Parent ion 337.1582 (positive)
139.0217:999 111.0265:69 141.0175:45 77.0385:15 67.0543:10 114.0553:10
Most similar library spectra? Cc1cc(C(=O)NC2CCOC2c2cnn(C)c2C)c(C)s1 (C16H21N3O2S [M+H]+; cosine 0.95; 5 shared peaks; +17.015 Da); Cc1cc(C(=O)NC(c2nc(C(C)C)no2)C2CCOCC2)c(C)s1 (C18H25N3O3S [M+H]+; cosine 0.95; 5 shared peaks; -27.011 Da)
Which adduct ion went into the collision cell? [M+H]+
What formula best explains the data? C17H24N2O3S
Product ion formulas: 139.0217 C7H7OS+; 111.0265 C6H7S+
Output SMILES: Cc1cc(C(=O)N2CCCC(C(=O)N3CCOCC3)C2)c(C)s1
Instrument: Bruker timsTOF Pro 2
Energy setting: 40 eV
CCS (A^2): 179.8
